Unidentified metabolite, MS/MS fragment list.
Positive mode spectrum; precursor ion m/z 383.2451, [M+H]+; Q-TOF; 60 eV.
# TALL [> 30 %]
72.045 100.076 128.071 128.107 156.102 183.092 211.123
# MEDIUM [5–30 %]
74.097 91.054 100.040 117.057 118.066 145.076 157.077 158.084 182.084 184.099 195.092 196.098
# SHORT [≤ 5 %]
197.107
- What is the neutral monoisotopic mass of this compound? 382.2369
- Interpret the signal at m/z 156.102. C8H14NO2+
- The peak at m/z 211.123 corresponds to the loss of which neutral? C8H16N2O2
- Based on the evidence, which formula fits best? C22H30N4O2
- Sum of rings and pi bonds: 10
- Candidate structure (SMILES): CCN(CC)C(=O)CCC(=O)N1CCCCC1c1nc(-c2ccccc2)c[nH]1
